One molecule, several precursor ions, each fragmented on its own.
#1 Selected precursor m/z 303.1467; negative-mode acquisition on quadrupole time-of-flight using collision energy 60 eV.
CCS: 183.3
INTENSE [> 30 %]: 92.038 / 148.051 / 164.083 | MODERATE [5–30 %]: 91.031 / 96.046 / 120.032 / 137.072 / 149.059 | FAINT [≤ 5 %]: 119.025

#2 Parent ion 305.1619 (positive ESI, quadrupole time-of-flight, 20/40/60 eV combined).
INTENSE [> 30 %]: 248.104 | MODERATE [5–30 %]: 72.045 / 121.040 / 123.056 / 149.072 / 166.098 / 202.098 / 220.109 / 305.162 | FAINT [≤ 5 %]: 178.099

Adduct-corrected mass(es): 304.1540 from 303.1467 as [M-H]-; 304.1546 from 305.1619 as [M+H]+.
- Determine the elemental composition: C15H20N4O3
- Major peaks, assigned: from the [M+H]+ precursor, 248.104 C12H14N3O3+; 220.109 C11H14N3O2+; 202.098 C11H12N3O+; 166.098 C8H12N3O+; 121.040 C6H5N2O+
- Any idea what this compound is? 6-(1-ethyl-5-oxopyrrolidine-3-amido)-N,N-dimethylpyridine-3-carboxamide
- Suggested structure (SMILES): N(C(=O)C1CC(=O)N(CC)C1)c1ccc(C(=O)N(C)C)cn1
